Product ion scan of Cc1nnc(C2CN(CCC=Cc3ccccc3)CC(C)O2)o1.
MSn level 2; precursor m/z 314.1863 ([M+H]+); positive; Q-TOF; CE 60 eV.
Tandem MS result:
30-100% at m/z 91.0550.
5-30% at m/z 115.0549 116.0624 128.0623 129.0701 131.0861.
0-5% at m/z 103.0548 127.0550.
Collision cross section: 183.6
